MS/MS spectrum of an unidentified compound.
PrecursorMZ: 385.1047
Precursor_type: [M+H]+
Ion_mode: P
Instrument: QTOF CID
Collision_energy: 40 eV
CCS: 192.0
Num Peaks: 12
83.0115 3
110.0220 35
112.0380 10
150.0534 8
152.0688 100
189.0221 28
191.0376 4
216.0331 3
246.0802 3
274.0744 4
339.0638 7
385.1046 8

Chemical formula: C17H16ClF3N4O
Q: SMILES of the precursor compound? O=C(NC1CCN(CC(F)(F)F)C1)c1ccnc(-c2ccc(Cl)cc2)n1
